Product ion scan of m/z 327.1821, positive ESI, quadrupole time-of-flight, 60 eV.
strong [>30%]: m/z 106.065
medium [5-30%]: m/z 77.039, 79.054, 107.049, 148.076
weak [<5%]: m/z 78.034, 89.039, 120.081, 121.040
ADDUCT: [M+H]+
FORMULA: C18H22N4O2
SMILES: CCCNC(=O)c1ccc(NCc2cccc(NC(C)=O)c2)nc1
